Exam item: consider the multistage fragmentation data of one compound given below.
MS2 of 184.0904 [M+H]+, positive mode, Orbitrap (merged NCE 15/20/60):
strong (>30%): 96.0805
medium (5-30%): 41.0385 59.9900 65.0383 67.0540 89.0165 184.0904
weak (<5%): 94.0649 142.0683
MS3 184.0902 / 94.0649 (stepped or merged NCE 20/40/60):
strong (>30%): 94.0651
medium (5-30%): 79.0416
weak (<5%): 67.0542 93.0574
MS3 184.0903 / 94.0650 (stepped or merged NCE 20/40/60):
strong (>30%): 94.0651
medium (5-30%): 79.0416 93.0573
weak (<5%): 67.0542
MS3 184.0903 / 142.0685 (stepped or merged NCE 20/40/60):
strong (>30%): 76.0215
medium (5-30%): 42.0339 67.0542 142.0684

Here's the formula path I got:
C8H14N3S+, minus C2H6N2S gives C6H8N+
C8H14N3S+, minus C2H6N2S gives C6H8N+
C8H14N3S+, minus CH2N2 gives C7H12NS+
{"formula": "C8H13N3S", "smiles": "C#CC(C)(C)N1CNC(=S)NC1"}
